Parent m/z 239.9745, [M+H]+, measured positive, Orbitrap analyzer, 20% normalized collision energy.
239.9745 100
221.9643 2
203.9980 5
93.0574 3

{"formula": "C8H8Cl3NO", "neutral_losses": "ClH (hydrogen chloride) to 203.9980", "class": "Pyridines and derivatives", "smiles": "OC(Cc1ccncc1)C(Cl)(Cl)Cl", "name": "PETCM"}
